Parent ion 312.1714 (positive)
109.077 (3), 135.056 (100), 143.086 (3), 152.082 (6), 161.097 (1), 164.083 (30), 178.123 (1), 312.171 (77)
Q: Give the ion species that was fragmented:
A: [M+H]+
Q: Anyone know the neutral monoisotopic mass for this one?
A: 311.1634
Q: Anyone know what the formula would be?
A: C18H21N3O2
Q: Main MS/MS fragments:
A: 164.083 C8H10N3O+; 152.082 C7H10N3O+; 135.056 C7H7N2O+
Q: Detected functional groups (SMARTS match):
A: urea, benzene ring, pyridine
Q: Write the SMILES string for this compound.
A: N(C(=O)NCC1CCOC1c1ccccc1)c1cncc(C)c1
Q: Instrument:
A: Bruker timsTOF Pro 2
Q: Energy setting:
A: 20 eV
Q: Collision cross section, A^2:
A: 176.0
